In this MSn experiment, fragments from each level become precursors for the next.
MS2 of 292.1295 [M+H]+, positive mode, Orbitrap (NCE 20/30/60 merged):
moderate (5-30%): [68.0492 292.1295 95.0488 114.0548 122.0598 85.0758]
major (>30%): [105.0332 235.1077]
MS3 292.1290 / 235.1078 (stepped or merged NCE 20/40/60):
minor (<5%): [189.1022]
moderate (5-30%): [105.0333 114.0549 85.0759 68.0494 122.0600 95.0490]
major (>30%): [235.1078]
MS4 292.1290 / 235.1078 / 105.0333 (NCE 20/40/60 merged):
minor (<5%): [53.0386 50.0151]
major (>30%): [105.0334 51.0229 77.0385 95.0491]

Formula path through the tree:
C14H18N3O4+, minus C2H3NO gives C12H15N2O3+, minus C5H10N2O2 gives C7H5O+
Formula: C14H17N3O4
Smiles: NCC(=O)N1CC(NC(=O)c2ccccc2)CC1C(=O)O
Name: Danegaptide
